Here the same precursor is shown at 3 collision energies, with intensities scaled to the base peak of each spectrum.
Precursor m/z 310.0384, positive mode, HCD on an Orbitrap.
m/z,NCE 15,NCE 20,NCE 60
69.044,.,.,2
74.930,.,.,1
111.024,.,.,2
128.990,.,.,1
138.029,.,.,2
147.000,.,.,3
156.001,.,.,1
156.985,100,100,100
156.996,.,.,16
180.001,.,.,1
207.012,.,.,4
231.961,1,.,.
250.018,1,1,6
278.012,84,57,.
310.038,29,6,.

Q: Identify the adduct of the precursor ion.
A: [M+H]+
Q: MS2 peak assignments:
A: 278.012 C12H6ClFN3O2+, 156.985 C7H3ClFO+
Q: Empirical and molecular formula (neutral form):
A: C13H9ClFN3O3
Q: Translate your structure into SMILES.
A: n1ccnc(NC(=O)c2cc(Cl)ccc2F)c1C(=O)OC
